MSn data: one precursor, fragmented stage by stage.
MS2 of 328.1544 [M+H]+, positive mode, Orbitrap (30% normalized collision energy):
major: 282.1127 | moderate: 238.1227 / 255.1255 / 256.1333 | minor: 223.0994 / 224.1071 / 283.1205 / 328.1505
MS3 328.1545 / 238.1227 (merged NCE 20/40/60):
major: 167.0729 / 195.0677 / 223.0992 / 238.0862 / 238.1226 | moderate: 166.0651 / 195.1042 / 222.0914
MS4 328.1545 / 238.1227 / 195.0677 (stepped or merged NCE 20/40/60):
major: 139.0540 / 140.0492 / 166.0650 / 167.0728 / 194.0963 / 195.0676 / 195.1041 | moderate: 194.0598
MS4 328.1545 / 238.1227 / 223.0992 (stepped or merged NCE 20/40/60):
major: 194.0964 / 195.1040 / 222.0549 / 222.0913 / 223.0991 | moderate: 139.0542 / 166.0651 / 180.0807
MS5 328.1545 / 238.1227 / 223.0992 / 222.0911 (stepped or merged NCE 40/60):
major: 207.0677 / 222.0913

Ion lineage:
C19H22NO4+, minus C3H6O3 gives C16H16NO+, minus C3H7 gives C13H9NO+
C19H22NO4+, minus C3H6O3 gives C16H16NO+, minus CH3 gives C15H13NO+, minus H gives C15H12NO+
Determine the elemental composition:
C19H21NO4
Predicted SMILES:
c12cc(OC)c3ccccc3c1n(CCO)c(C)c2C(=O)OCC
